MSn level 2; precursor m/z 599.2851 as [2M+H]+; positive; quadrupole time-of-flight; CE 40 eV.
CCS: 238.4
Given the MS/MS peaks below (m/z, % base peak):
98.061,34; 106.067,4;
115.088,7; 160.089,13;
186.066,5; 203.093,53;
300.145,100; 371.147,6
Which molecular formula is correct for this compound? C15H17N5O2. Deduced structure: CN1CC(NC(=O)Nc2cnn(-c3ccccc3)c2)CC1=O.
